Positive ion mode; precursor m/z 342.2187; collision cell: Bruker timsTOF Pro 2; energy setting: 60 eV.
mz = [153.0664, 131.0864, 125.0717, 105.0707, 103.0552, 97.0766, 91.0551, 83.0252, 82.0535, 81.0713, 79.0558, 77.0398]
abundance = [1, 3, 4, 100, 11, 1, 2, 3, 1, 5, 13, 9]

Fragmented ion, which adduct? [M+H]+. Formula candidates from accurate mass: C20H27N3O2 (+3.2 ppm), C15H28ClN7 (+5.7 ppm), C17H31N3O2S (-6.7 ppm); 27 CHNOPSFCl formulas within 10 ppm. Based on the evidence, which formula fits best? C20H27N3O2. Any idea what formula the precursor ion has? C20H28N3O2+. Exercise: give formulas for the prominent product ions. 105.0707 C8H9+, 103.0552 C8H7+, 79.0558 C6H7+. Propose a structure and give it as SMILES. c1ccc(C)cc1C1(CNC(=O)CCCc2nc(C)no2)CCCC1.
